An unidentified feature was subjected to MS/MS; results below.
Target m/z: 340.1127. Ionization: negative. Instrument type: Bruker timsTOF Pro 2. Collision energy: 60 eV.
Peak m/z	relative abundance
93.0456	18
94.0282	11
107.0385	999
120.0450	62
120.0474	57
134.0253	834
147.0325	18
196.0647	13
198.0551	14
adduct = [M-H]-
formula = C18H19N3O2S
smiles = CSC(C)C(=O)Nc1cccc(OCc2cn3ccccc3n2)c1
